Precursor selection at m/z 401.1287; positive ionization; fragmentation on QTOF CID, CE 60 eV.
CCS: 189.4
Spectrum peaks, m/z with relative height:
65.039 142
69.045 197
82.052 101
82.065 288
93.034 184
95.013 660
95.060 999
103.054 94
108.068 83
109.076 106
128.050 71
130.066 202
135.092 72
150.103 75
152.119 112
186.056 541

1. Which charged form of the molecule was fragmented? [M+H]+
2. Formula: C19H20N4O4S
3. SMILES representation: O=C(Nc1ccc(S(=O)(=O)N2CCC(c3ncc[nH]3)CC2)cc1)c1ccco1
